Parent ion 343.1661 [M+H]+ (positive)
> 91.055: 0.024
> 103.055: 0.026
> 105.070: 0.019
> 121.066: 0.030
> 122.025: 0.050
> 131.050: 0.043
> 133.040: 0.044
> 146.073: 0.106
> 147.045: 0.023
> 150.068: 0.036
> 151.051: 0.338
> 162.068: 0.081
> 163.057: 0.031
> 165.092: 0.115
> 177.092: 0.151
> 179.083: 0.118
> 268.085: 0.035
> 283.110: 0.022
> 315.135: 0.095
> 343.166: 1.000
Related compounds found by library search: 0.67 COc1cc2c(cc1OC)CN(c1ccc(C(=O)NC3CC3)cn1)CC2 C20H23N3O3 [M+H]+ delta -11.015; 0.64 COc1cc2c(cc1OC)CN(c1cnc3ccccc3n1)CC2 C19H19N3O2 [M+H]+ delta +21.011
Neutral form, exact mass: 342.1580
Formula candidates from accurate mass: C12H28ClN4O3P (+0.2 ppm), C19H22N2O4 (+2.5 ppm), C20H23FN2S (+6.5 ppm), C19H23ClN4 (-6.7 ppm); 56 CHNOPSFCl formulas within 10 ppm
What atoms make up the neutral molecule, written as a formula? C19H22N2O4
Major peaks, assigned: 315.135 C17H19N2O4+; 179.083 C9H11N2O2+; 177.092 C11H13O2+; 165.092 C10H13O2+; 162.068 C10H10O2+; 151.051 C7H7N2O2+; 146.073 C10H10O+; 122.025 C6H4NO2+
Neutral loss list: C2H4 (ethylene) to 315.135
Detected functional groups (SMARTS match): ester, methoxy, benzene ring, pyridine
Structure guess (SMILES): CCOC(=O)c1ccc(N2CCc3cc(OC)c(OC)cc3C2)nc1
Instrument: Bruker timsTOF Pro 2
Which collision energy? 20/40/60 eV combined
Collision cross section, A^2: 189.0
